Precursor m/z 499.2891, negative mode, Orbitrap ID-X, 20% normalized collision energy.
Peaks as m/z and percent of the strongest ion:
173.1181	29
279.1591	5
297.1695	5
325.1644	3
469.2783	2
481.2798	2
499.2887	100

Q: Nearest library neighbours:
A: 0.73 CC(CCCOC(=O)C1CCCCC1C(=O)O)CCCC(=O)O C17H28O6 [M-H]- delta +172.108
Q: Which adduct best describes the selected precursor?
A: [M-H]-
Q: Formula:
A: C26H44O9
Q: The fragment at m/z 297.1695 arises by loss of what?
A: C10H18O4
Q: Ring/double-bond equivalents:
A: 5
Q: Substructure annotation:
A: carboxylic acid, ester, alcohol, epoxide, long alkyl chain
Q: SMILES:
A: CC(=CC(=O)OCCCCCCCCC(=O)O)CC1OCC(CC2OC2C(C)C(C)O)C(O)C1O
Q: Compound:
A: Mupirocin
Q: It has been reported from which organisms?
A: Pseudomonas fluorescens
